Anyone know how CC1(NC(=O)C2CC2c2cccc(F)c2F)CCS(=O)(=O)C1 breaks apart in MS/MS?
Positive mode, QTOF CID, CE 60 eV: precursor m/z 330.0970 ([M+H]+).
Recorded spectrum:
| m/z | rel. int. | ion |
|---|---|---|
| 191.042 | 5 |  |
| 180.038 | 7 | C10H6F2O+ |
| 163.036 | 74 | C10H5F2+ |
| 153.052 | 16 | C9H7F2+ |
| 151.036 | 28 | C9H5F2+ |
| 143.030 | 33 | C10H4F+ |
| 133.045 | 100 | C9H6F+ |
| 131.050 | 6 |  |
| 127.036 | 70 | C7H5F2+ |
| 123.023 | 6 |  |
| 107.029 | 3 | C7H4F+ |
| 103.055 | 3 | C8H7+ |
| 102.047 | 2 |  |
| 101.020 | 2 |  |
